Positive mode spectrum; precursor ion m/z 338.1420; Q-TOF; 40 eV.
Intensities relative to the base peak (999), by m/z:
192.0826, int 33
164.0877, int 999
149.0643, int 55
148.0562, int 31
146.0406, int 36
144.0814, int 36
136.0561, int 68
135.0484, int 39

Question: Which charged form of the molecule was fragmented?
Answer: [M+H]+
Question: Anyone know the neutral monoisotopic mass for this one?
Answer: 337.1339
Question: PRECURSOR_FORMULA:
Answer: C18H17FN5O+
Question: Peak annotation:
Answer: 192.0826 C11H11FNO+, 164.0877 C10H11FN+, 149.0643 C9H8FN+, 148.0562 C9H7FN+, 146.0406 C9H5FN+, 136.0561 C8H7FN+, 135.0484 C8H6FN+
Question: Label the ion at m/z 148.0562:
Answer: C9H7FN+
Question: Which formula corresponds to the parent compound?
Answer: C18H16FN5O
Question: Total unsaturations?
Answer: 13
Question: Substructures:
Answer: amide, benzene ring, aryl fluoride
Question: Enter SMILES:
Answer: CC(C(=O)N1CCc2ccc(F)cc21)n1nnc(-c2ccccc2)n1
